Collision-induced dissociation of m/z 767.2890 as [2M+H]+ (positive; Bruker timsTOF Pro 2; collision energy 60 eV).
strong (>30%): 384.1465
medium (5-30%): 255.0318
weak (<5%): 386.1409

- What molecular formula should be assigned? C21H22ClN3O2
- Which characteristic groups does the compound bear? amide, alcohol, benzene ring, piperidine, imidazole, aryl chloride
- Compound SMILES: CC1(C)CN(C(=O)c2ccc3ncn(-c4ccc(Cl)cc4)c3c2)CCC1O
